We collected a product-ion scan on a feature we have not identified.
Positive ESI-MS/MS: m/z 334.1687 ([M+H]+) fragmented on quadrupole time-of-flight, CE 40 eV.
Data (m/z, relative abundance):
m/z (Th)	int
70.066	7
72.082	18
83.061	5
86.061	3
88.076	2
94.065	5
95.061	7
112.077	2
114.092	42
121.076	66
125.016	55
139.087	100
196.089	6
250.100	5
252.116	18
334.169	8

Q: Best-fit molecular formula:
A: C18H24ClN3O
Q: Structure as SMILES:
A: Cc1cnn(CC2CN(CCCc3ccc(Cl)cc3)CCO2)c1
